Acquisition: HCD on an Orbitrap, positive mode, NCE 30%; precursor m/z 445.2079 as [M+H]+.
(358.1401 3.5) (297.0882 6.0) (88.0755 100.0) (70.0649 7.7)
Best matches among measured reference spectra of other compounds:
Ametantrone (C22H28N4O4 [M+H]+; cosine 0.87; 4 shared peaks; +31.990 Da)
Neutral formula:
C22H28N4O6
Which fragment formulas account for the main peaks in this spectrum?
358.1401 C18H20N3O5+, 297.0882 C16H13N2O4+, 88.0755 C4H10NO+, 70.0649 C4H8N+
Anyone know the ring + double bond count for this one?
11
What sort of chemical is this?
Benzenoids > Anthracenes > Anthraquinones
Does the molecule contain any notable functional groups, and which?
ketone, phenol, alcohol, secondary amine, aniline nitrogen, benzene ring
Molecular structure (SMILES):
O=C1c2c(O)ccc(O)c2C(=O)c2c(NCCNCCO)ccc(NCCNCCO)c21
Putative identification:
mitoxantrone
